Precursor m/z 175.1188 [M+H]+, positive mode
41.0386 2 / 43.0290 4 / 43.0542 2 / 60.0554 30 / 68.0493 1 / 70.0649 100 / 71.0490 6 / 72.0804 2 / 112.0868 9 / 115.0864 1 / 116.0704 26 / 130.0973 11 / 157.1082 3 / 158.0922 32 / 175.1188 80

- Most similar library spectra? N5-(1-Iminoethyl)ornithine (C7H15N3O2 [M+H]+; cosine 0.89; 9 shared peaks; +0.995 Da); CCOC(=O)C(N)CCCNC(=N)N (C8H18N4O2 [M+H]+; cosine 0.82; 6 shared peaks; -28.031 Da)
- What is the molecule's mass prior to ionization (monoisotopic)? 174.1117
- Write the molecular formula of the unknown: C6H14N4O2
- Major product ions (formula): 158.0922 C6H12N3O2+, 130.0973 C5H12N3O+, 116.0704 C5H10NO2+, 112.0868 C5H10N3+, 71.0490 C4H7O+, 70.0649 C4H8N+, 60.0554 CH6N3+, 43.0290 CH3N2+
- Can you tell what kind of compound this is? Organic acids and derivatives > Carboxylic acids and derivatives > Amino acids, peptides, and analogues
- Which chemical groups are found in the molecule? carboxylic acid, primary amine, guanidine
- Give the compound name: Arginine
- Structure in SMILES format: NC(N)=NCCCC(N)C(=O)O
- Instrument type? Orbitrap ID-X, MSn scans merged into one pseudo-MS2
- Collision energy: merged NCE 15/20/40/60
